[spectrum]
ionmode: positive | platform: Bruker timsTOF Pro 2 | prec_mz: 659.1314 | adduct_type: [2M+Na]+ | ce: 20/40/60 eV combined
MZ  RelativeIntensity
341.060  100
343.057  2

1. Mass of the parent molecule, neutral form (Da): 318.0708
2. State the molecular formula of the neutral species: C12H18N2O4S2
3. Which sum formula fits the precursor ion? C24H36N4NaO8S4+
